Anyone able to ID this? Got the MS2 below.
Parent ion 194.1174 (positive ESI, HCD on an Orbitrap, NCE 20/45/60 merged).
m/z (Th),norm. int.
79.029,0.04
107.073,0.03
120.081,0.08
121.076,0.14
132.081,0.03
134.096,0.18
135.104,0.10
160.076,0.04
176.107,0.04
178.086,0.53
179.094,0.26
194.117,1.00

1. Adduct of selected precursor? [M+H]+
2. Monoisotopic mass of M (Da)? 193.1103
3. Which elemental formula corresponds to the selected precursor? C11H16NO2+
4. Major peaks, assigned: 179.094 C10H13NO2+, 178.086 C10H12NO2+, 176.107 C11H14NO+, 160.076 C10H10NO+, 135.104 C9H13N+, 134.096 C9H12N+, 120.081 C8H10N+, 107.073 C7H9N+
5. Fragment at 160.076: C10H10NO+
6. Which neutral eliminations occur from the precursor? CH3 (a methyl radical) to 179.094, H2O (water) to 176.107, C3H6O2 (C3H6O2 (methyl acetate or propionic acid)) to 120.081
7. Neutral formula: C11H15NO2
8. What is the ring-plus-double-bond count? 5
9. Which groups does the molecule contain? carboxylic acid; pyridine
10. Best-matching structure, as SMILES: CCc1nc(C(C)C)ccc1C(=O)O
